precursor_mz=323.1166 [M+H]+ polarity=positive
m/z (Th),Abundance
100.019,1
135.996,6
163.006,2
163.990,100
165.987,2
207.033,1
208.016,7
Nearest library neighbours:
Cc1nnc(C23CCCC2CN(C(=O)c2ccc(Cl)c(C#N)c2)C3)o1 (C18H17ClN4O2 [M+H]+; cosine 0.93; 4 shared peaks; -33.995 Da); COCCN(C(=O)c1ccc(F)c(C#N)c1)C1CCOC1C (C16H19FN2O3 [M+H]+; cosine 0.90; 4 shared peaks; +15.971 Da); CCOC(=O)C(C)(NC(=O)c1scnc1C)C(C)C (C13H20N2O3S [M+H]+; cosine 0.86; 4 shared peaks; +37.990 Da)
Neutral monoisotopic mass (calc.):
322.1084
Proposed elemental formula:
C16H19ClN2O3
Top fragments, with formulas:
208.016 C10H7ClNO2+; 163.990 C8H3ClNO+; 135.996 C7H3ClN+
Detected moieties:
amide, nitrile, benzene ring, morpholine, aryl chloride
Translate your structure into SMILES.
CC(C)OCC1CN(C(=O)c2cc(C#N)ccc2Cl)CCO1
Which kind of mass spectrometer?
Bruker timsTOF Pro 2
Energy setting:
40 eV
